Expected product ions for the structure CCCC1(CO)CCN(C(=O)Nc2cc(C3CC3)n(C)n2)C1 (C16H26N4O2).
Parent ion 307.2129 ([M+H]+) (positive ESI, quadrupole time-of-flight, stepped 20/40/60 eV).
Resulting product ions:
	307.2138 (1.00)
	164.0824 (0.63)
	144.1389 (0.47)
	126.1283 (0.19)
	136.0510 (0.06)
	84.0810 (0.04)
	170.1184 (0.04)
	138.1032 (0.04)
	98.0967 (0.03)
	70.0655 (0.03)
	124.0512 (0.02)
	68.0503 (0.02)
	136.0874 (0.02)
	109.0765 (0.02)
CCS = 181.2
